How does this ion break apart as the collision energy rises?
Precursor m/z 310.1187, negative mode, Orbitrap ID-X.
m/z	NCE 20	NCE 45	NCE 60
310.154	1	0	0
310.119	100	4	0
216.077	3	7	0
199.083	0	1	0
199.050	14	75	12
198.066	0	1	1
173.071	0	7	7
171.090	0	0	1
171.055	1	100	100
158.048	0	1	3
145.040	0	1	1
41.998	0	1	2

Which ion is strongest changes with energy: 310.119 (C17H16N3O3-) at the low end, 171.055 (C10H7N2O-) at the high end.
State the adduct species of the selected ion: [M-H]-. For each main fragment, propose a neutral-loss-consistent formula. 199.050 C11H7N2O2-; 171.055 C10H7N2O-. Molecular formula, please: C17H17N3O3. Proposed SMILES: O=C(CCc1nc(=O)c2ccccc2[nH]1)NCCc1ccco1.
